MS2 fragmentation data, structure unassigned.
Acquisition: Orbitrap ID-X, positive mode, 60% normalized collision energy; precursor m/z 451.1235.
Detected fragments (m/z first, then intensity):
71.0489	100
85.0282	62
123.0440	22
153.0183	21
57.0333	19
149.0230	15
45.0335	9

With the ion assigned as [M+H]+, the free molecule has mass 451.1235 - 1.0073 = 450.1162.
Candidates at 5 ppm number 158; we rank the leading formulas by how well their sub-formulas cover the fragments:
C21H22O11 0.0 ppm, 100%
C17H18F4N4O6 -0.1 ppm, 100%
C15H15FN10O6 +0.5 ppm, 100%
C19H24F2O8S +0.5 ppm, 100%
C16H19N8O6P -0.7 ppm, 100%
Tied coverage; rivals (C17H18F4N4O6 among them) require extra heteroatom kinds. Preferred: C21H22O11, 0.0 ppm, RDBE 11.
Main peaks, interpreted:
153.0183 C7H5O4+, loss of C14H18O7
123.0440 C7H7O2+, loss of C14H16O9
85.0282 C4H5O2+, loss of C17H18O9
71.0489 C4H7O+, loss of C17H16O10
57.0333 C3H5O+, loss of C18H18O10
Confirmed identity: Astilbin, C21H22O11, CC1OC(OC2C(=O)c3c(O)cc(O)cc3OC2c2ccc(O)c(O)c2)C(O)C(O)C1O
NP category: Shikimates and Phenylpropanoids > Flavonoids > Dihydroflavonols
